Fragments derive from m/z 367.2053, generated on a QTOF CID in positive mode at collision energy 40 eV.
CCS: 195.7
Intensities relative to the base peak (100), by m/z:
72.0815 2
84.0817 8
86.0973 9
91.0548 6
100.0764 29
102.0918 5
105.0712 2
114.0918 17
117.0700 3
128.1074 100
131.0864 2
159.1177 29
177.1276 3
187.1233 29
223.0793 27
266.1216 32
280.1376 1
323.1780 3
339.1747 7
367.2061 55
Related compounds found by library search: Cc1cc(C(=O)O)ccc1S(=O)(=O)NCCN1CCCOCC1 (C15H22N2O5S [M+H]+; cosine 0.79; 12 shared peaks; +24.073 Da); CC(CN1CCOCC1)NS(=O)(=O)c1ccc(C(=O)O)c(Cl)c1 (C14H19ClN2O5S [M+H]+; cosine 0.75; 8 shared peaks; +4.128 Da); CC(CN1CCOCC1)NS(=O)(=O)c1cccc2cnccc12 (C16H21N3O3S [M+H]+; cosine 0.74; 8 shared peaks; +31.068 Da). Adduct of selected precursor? [M+H]+. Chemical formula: C19H30N2O3S. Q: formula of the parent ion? C19H31N2O3S+. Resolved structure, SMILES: O=S(=O)(NCCN1CCCOCC1)c1ccc(C2CCCCC2)cc1.
